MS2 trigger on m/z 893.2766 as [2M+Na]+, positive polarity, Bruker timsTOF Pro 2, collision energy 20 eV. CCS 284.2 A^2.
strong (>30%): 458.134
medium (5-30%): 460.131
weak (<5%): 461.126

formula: C18H24F3N3O4S
